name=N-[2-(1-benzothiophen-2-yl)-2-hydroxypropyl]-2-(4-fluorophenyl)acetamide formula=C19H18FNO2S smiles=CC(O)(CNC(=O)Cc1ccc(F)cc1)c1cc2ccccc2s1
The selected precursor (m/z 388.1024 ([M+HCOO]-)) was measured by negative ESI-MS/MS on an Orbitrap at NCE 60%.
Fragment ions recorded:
<p m="41.9980" h="84"/> [CNO-] <p m="44.9976" h="1000"/> <p m="70.0292" h="332"/> [C3H4NO-] <p m="98.0241" h="619"/> [C4H4NO2-] <p m="109.0452" h="336"/> <p m="133.0109" h="478"/> <p m="135.0244" h="66"/> <p m="208.0770" h="53"/>
